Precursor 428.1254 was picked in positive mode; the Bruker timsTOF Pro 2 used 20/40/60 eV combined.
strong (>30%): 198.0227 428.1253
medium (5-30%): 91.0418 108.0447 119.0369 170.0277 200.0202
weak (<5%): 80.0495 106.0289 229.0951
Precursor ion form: [M+H]+
Best-fit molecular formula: C19H20F3N3O3S
Known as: N-(3-{4-[3-(trifluoromethyl)phenyl]piperazine-1-carbonyl}phenyl)methanesulfonamide
Which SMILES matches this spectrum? CS(=O)(=O)Nc1cccc(C(=O)N2CCN(c3cccc(C(F)(F)F)c3)CC2)c1
